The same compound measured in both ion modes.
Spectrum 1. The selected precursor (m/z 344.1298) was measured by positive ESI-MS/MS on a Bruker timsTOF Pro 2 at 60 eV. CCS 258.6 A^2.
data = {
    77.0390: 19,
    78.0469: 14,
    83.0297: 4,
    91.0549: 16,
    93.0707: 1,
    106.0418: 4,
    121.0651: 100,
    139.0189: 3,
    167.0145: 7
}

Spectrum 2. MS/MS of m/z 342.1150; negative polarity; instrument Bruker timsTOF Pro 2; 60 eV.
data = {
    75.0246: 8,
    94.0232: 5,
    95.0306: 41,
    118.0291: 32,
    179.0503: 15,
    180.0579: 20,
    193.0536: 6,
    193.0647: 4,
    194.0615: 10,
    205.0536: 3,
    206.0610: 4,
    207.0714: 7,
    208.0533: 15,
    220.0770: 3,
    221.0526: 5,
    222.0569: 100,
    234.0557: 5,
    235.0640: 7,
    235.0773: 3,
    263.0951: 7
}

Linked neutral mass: 343.1225 from 344.1298 as [M+H]+; 343.1223 from 342.1150 as [M-H]-
Provide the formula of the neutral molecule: C19H18FNO4
Formula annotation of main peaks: from the [M-H]- precursor, 235.0640 C15H9NO2-, 222.0569 C11H9FNO3-, 207.0714 C11H10FNO2-, 95.0306 C6H4F-, 75.0246 C6H3-
Canonical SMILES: c1cc(C(=O)O)cc(F)c1C(=O)N(Cc1ccc(OC)cc1)C1CC1
